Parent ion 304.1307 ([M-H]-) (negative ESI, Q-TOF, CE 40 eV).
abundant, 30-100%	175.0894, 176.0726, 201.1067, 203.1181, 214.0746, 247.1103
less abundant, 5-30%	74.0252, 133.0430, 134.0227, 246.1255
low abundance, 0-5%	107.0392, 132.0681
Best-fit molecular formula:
C15H19N3O4
Translate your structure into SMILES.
CC(NC(=O)COc1ccc(N2CCCC2=O)cc1)C(N)=O
